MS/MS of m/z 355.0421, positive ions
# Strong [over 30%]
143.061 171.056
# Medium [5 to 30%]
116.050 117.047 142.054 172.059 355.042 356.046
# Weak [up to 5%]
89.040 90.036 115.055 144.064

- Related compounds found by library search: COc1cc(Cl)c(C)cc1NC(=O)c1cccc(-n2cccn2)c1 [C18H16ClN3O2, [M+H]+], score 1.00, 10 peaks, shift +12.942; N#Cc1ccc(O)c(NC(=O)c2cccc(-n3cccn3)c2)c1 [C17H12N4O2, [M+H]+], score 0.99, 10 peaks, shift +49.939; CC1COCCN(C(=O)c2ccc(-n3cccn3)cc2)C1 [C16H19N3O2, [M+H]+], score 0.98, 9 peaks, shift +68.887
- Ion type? [M+H]+
- Write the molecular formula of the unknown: C17H11ClN4OS
- Best-matching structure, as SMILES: O=C(Nc1nc2ccc(Cl)cc2s1)c1cccc(-n2cccn2)c1
- Identify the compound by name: N-(6-chloro-1,3-benzothiazol-2-yl)-3-(1H-pyrazol-1-yl)benzamide
- Which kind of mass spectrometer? Bruker timsTOF Pro 2
- Energy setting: 20/40/60 eV combined
- CCS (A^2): 185.0
